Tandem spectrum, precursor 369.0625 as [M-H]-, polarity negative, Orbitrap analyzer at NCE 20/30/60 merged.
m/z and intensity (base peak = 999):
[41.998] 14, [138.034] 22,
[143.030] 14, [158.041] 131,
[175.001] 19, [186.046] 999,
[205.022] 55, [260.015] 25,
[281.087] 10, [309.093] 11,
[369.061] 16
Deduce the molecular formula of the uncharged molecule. C18H12F2N4OS
Functional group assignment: thioether, benzene ring, pyrazole, aryl fluoride
In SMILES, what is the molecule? c1c(-c2ccc(F)cc2)nn2c(SCc3cccc(F)c3)n[nH]c(=O)c12
